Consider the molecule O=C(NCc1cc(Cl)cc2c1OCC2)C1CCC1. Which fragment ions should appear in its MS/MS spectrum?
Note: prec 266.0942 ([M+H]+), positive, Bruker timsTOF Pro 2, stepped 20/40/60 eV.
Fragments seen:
(167.0265;100),
(139.0315;32),
(103.0547;30),
(77.0387;22),
(83.0492;7),
(132.0574;6),
(112.0762;5),
(266.0944;4),
(131.0499;3),
(84.0810;2),
(102.0466;2)
CCS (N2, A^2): 160.7
